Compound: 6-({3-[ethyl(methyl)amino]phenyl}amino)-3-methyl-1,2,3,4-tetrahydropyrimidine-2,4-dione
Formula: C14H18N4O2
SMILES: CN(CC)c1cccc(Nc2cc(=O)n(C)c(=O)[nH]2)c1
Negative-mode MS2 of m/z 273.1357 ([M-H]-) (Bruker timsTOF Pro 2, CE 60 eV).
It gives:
243.0883   3; 173.1085   4; 144.0608   45; 143.0619   100; 141.0459   4; 119.0615   6; 116.0506   3; 115.0424   2
